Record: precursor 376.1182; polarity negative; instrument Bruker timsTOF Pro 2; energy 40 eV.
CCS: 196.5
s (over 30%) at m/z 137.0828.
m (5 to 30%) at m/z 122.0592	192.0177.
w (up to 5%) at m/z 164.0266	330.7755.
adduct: [M+HCOO]-
formula: C16H18ClN5O
fragments: 164.0266 C9H7ClN-, 137.0828 C6H9N4-
smiles: CN(C)c1ncc(NC(=O)N2CCc3cc(Cl)ccc3C2)cn1
